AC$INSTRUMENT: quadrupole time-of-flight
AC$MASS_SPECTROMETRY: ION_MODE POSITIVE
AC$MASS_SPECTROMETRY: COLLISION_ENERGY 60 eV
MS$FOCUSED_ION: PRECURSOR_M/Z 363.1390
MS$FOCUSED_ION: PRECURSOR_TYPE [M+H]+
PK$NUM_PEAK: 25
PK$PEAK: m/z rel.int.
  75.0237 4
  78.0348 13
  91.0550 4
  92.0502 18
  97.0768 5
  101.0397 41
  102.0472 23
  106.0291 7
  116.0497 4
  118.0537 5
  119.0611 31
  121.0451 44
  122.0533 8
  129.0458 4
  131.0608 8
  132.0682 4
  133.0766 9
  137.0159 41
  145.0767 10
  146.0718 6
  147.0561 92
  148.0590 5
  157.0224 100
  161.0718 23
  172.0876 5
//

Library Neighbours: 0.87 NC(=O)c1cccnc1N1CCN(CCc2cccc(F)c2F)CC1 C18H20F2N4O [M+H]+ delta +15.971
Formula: C18H20ClFN4O
Rdbe: 10
Smiles: C1CN(CCc2c(F)cccc2Cl)CCN1c1ncccc1C(N)=O
